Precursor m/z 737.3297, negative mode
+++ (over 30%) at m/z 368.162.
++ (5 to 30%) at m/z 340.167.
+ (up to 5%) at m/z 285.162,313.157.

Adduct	[2M-H]-
Neutral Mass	369.1689
Formula	C20H23N3O4
Fragments	368.162 C20H22N3O4-, 340.167 C19H22N3O3-
Smiles	O=C(C1CCCN1C(=O)c1ccccc1)N1CCC(c2cc(O)no2)CC1
Instrument	Bruker timsTOF Pro 2
Collision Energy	40 eV
Ccs	265.7
